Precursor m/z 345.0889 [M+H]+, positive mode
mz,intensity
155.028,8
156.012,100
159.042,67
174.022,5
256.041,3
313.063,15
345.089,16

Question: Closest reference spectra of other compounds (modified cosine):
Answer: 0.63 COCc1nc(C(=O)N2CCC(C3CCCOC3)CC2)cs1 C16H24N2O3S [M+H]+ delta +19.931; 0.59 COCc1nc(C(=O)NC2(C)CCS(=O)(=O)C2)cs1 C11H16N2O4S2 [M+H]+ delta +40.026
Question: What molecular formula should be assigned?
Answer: C15H15F3N2O2S
Question: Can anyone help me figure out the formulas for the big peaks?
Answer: 313.063 C14H12F3N2OS+; 159.042 C8H6F3+; 156.012 C6H6NO2S+; 155.028 C6H7N2OS+
Question: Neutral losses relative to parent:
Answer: CH4O (methanol) to 313.063
Question: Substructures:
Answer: amide; methoxy; benzene ring; thiazole; trifluoromethyl
Question: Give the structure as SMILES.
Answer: COCc1nc(C(=O)N(C)C(c2ccccc2)C(F)(F)F)cs1
Question: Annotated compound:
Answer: 2-(methoxymethyl)-N-methyl-N-(2,2,2-trifluoro-1-phenylethyl)-1,3-thiazole-4-carboxamide
Question: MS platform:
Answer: Bruker timsTOF Pro 2
Question: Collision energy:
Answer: 20 eV
Question: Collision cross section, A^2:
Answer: 174.9
